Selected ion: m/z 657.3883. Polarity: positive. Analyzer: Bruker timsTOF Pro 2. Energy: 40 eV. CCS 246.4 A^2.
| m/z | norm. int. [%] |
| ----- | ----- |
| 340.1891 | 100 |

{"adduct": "[2M+Na]+", "neutral_mass": "317.1991", "formula": "C19H27NO3", "fragments": "340.1891 C19H27NNaO3+"}
